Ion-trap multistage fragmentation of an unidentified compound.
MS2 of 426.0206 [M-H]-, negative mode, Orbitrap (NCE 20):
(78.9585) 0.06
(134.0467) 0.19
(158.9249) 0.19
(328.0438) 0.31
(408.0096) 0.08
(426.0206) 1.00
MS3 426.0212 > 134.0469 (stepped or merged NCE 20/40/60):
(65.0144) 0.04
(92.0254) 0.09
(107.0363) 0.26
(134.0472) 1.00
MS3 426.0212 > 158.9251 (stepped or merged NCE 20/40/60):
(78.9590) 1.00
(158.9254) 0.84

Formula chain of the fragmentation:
C10H14N5O10P2- -(C5H10O10P2)-> C5H4N5-
C10H14N5O10P2- -(C10H13N5O4)-> HO6P2-
1. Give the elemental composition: C10H15N5O10P2
2. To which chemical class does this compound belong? Purine ribonucleotides
3. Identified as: Adenosine 5'-diphosphate
4. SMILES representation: P(=O)(O)(O)OP(=O)(O)OCC1OC(n2cnc3c(N)ncnc32)C(O)C1O
